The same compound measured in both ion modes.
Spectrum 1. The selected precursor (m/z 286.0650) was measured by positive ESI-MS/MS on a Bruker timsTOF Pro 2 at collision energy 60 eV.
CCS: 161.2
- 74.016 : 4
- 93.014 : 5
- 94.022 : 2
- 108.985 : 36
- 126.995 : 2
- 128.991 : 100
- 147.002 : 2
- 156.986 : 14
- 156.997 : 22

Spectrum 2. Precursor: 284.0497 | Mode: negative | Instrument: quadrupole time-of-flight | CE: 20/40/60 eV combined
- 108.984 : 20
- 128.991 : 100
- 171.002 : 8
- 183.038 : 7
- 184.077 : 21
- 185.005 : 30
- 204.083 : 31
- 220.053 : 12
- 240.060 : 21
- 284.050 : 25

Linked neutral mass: 285.0577 from 286.0650 as [M+H]+, 285.0570 from 284.0497 as [M-H]-
{"formula": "C13H13ClFNO3", "fragments": "from the [M-H]- precursor, 240.060 C12H12ClFNO-; 204.083 C12H11FNO-; 184.077 C12H10NO-; 128.991 C6H3ClF-; 108.984 C6H2Cl-", "smiles": "c1(Cl)ccc(C(=O)N(CC(=O)O)CC2CC2)cc1F"}
